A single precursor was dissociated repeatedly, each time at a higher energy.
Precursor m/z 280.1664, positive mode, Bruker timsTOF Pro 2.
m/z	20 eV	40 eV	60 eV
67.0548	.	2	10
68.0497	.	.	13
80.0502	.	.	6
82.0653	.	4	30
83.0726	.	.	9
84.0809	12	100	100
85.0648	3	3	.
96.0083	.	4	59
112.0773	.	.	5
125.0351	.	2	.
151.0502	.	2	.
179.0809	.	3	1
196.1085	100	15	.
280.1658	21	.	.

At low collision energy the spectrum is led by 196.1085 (C9H14N3O2+); at high energy, 84.0809 (C5H10N+) takes over.
ADDUCT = [M+H]+
FORMULA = C14H21N3O3
SMILES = CC(C)CC(=O)N1CCC(NC(=O)c2ccon2)CC1
